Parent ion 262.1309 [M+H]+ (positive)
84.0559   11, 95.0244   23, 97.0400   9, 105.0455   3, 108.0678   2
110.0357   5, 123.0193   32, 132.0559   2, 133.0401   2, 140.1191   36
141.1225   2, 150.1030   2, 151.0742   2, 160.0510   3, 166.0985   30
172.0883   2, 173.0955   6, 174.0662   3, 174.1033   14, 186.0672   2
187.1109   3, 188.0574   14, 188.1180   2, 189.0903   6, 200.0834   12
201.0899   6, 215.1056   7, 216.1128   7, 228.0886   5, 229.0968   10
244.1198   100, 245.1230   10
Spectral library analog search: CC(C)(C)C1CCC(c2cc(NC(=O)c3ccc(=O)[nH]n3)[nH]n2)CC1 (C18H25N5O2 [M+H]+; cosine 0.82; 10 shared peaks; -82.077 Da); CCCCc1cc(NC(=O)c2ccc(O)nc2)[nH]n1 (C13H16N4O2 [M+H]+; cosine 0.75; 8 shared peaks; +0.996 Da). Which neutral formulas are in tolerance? C10H20N3O3P (-2.3 ppm), C12H15N5O2 (+4.0 ppm), C7H15F4N5O (+9.0 ppm); 13 CHNOPSFCl formulas within 10 ppm. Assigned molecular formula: C12H15N5O2. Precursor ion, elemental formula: C12H16N5O2+. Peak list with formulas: 244.1198 C12H14N5O+, 140.1191 C7H14N3+, 123.0193 C5H3N2O2+. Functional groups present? amide; pyrazole. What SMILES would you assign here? CC(C)(C)c1cc(NC(=O)c2ccc(=O)[nH]n2)[nH]n1. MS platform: Bruker timsTOF Pro 2. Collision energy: 40 eV.
